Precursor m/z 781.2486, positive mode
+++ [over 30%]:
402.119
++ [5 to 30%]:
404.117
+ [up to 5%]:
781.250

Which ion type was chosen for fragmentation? [2M+Na]+
What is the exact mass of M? 379.1299
Elemental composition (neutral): C18H22ClN3O4
Top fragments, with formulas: 402.119 C18H22ClN3NaO4+
MS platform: Bruker timsTOF Pro 2
CE: 20 eV
Collision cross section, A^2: 264.9
